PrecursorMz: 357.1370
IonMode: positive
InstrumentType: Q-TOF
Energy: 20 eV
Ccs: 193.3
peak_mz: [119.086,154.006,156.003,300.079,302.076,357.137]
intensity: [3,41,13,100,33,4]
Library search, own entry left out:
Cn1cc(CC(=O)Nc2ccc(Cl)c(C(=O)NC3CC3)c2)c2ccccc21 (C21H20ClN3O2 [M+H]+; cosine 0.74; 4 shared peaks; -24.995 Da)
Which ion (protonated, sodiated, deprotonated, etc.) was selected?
[M+H]+
What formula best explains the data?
C20H21ClN2O2
Structure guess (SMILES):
N(C(=O)c1ccc(NC(=O)C(CC)c2ccccc2)cc1Cl)C1CC1
Q: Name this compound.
2-chloro-N-cyclopropyl-4-(2-phenylbutanamido)benzamide
